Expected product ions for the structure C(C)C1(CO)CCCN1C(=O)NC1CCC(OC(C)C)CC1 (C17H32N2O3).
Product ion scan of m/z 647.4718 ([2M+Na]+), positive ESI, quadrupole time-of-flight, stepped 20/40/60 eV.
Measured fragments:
Strong (>30%)	335.2310
Medium (5-30%)	152.1039
Weak (<5%)	152.0967,152.1082
Ion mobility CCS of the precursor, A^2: 256.3
